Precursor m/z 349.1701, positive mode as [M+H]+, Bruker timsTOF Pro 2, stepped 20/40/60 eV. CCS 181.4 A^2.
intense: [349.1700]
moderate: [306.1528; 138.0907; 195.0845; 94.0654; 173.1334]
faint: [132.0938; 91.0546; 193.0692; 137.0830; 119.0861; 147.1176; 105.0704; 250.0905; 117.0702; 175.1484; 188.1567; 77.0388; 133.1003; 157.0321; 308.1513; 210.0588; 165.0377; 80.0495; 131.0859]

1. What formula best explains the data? C17H24N4O2S
2. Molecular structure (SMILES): Cc1ccc(C(C)(C)C)cc1S(=O)(=O)C(C)c1nnnn1C1CC1
